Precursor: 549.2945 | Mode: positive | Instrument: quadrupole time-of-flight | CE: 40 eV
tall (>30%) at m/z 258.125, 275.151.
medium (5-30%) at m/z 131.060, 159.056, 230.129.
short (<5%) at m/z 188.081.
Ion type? [2M+H]+. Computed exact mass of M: 274.1430. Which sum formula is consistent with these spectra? C14H18N4O2. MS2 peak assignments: 275.151 C14H19N4O2+, 258.125 C14H16N3O2+, 230.129 C13H16N3O+. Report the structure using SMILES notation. O=C(N)C(C)(C)CNC(=O)Cc1c[nH]c2ncccc12. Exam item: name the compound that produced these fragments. 2,2-dimethyl-3-(2-{1H-pyrrolo[2,3-b]pyridin-3-yl}acetamido)propanamide.
